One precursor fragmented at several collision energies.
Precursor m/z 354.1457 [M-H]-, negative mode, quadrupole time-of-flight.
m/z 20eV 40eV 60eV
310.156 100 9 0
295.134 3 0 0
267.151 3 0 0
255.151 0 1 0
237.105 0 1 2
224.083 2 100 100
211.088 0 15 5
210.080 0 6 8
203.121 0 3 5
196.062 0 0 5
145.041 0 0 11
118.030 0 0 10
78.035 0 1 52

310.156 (C18H20N3O2-) is most intense at low collision energy but is overtaken by 224.083 (C13H10N3O-) at high collision energy.
Molecular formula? C19H21N3O4. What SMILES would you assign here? CN(C(=O)c1ccncc1)c1ccc(CNC(=O)C(C)(C)C(=O)O)cc1.
